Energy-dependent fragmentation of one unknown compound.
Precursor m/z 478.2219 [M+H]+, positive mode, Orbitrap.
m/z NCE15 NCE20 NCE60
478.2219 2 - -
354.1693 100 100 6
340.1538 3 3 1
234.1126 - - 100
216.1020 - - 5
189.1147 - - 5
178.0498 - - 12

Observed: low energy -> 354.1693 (C21H24NO4+) base peak; high energy -> 234.1126 (C13H16NO3+) base peak.
Annotated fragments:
354.1693 C21H24NO4+, 234.1126 C13H16NO3+
What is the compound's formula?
C28H31NO6
Output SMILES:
COc1ccc(C2C(C(=O)OCCOc3ccccc3)=C(C)NC3=C2C(=O)CC(C)(C)C3)cc1O
